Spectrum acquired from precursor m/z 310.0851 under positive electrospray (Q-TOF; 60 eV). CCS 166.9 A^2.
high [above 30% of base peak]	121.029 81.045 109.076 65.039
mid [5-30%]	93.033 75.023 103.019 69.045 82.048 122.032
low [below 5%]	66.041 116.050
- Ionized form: [M+H]+
- Neutral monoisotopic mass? 309.0783
- Fragment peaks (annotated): 121.029 C7H5O2+; 109.076 C6H9N2+; 81.045 C4H5N2+
- Which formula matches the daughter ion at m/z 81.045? C4H5N2+
- Candidate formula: C13H15N3O4S
- Candidate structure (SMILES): O=C(O)c1cccc(S(=O)(=O)NCCCn2cccn2)c1
